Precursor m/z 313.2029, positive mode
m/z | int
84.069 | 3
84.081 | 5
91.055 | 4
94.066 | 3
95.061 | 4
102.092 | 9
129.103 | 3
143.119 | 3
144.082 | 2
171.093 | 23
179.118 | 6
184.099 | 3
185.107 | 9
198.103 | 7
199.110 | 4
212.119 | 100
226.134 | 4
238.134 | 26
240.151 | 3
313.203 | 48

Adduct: [M+H]+
Candidate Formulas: C18H24N4O (+2.0 ppm), C8H22F2N10O (+3.2 ppm), C18H32S2 (+3.5 ppm), C10H28N6O3S (+4.0 ppm), C13H24F4N4 (+6.1 ppm); 20 CHNOPSFCl formulas within 10 ppm
Formula: C18H24N4O
Groups: alcohol, tertiary amine, benzene ring, piperazine, pyrimidine
Name: 3-[4-(2-benzylpyrimidin-4-yl)piperazin-1-yl]propan-1-ol
Smiles: OCCCN1CCN(c2ccnc(Cc3ccccc3)n2)CC1
Instrument: Bruker timsTOF Pro 2
Collision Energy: 40 eV
Ccs: 185.1
